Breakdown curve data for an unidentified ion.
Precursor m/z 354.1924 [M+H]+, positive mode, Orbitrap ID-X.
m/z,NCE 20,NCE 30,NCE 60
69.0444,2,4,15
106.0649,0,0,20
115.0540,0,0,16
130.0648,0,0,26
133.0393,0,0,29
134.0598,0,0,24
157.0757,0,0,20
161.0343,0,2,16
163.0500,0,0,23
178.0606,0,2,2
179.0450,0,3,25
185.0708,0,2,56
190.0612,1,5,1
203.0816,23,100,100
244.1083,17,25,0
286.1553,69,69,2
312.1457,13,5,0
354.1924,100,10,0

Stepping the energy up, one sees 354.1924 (C19H24N5O2+) lose its lead to 203.0816 (C11H11N2O2+).
FRAGMENTS: 312.1457 C16H18N5O2+; 286.1553 C16H20N3O2+; 244.1083 C13H14N3O2+; 203.0816 C11H11N2O2+; 185.0708 C11H9N2O+; 163.0500 C8H7N2O2+; 161.0343 C8H5N2O2+; 157.0757 C10H9N2+
FORMULA: C19H23N5O2
SMILES: Cc1cc(C(=O)N2CCCC(n3ccnc3)C2)c2c(C(C)C)noc2n1
